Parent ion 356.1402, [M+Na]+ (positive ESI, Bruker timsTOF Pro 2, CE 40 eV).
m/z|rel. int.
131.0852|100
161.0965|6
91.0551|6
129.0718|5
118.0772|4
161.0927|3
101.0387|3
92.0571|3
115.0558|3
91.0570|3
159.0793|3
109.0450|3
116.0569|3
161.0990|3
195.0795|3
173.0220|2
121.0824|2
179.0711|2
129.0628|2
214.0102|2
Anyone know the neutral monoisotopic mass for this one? 333.1511. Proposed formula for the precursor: C17H23N3NaO2S+. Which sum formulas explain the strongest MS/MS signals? 131.0852 C10H11+; 118.0772 C9H10+; 91.0551 C7H7+. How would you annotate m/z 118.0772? C9H10+. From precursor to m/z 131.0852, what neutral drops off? C7H12N3NaO2S. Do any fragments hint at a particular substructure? 91.0551 = benzyl/tropylium. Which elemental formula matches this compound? C17H23N3O2S. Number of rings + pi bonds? 8. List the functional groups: sulfonamide, benzene ring, pyrazole. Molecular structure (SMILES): Cc1ccc2c(c1)CCC2NS(=O)(=O)c1cnn(CC(C)C)c1.
